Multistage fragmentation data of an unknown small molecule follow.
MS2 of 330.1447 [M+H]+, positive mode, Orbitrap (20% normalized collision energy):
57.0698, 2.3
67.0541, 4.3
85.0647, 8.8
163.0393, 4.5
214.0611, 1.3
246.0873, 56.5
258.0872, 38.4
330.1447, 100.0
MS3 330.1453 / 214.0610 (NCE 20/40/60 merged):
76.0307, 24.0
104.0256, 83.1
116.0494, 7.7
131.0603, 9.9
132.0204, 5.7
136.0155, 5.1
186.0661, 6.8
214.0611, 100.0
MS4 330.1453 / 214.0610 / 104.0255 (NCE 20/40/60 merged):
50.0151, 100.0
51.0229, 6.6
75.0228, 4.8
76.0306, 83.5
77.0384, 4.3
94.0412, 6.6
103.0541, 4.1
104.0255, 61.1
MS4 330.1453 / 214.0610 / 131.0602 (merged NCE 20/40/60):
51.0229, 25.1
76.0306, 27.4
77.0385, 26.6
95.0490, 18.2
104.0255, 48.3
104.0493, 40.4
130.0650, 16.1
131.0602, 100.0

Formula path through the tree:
C17H20N3O4+, minus C6H12O2 gives C11H8N3O2+, minus C4H4N3O gives C7H4O+
C17H20N3O4+, minus C6H12O2 gives C11H8N3O2+, minus C3HNO2 gives C8H7N2+
Based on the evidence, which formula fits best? C17H19N3O4. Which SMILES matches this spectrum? COC(=O)c1ccc(C(=O)Nc2cnn(C3CCOCC3)c2)cc1.
